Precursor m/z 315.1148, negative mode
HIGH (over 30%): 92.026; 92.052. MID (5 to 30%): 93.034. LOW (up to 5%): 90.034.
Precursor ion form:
[M-H]-
Proposed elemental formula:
C17H17FN2O3
Molecule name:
4-(carbamoylmethoxy)-N-[(3-fluoro-4-methylphenyl)methyl]benzamide
Please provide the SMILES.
c1cc(C(=O)NCc2ccc(C)c(F)c2)ccc1OCC(N)=O
Instrument:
Bruker timsTOF Pro 2
Which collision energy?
60 eV
Collision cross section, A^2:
184.9
